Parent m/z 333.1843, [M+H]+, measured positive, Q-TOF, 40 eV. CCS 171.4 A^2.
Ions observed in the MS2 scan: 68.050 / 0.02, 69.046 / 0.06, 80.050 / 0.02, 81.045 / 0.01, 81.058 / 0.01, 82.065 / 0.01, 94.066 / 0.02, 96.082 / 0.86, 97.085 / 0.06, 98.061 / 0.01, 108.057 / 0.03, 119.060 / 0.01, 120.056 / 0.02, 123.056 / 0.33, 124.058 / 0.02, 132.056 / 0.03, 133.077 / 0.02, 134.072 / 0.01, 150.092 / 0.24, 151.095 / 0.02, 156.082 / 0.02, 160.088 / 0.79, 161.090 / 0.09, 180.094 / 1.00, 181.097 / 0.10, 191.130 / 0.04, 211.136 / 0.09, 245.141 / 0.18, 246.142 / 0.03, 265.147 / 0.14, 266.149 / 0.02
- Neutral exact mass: 332.1761
- Peak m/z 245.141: C13H17N4O+
- Which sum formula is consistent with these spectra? C16H21FN6O
- DBE: 9
- Please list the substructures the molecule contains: amide, aniline nitrogen, pyrrolidine, pyrazole
- Structure, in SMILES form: CN(CC1CC(F)CN1c1cccnn1)C(=O)CCn1cccn1
